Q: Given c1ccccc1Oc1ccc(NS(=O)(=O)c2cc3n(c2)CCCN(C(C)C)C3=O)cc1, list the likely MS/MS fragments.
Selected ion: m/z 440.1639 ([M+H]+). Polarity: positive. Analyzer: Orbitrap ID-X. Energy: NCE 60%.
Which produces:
#1 (95.049; 7)
#2 (108.044; 5)
#3 (129.070; 72)
#4 (150.079; 6)
#5 (156.081; 14)
#6 (184.076; 100)
#7 (185.083; 31)
#8 (192.126; 12)
